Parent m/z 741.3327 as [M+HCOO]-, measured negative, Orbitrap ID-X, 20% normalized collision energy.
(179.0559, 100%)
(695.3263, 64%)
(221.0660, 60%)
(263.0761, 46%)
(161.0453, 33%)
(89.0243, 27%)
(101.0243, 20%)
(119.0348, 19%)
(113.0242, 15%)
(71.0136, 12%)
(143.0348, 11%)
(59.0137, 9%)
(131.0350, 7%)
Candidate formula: C35H52O14. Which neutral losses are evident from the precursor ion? CH2O2 (formic acid from the adduct) to 695.3263. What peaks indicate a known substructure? 113.0242 = hexuronic-acid or hexose ring fragment; 59.0137 = acetate or sugar cross-ring ion. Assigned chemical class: Lipids and lipid-like molecules > Steroids and steroid derivatives > Steroidal glycosides. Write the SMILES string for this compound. C1CC2(O)C3CC=C4CC(OC5OC(CO)C(O)C(OC6OC(CO)C(O)C(O)C6O)C5O)CCC4(C)C3CCC2(C)C1=C1COC(=O)C1.
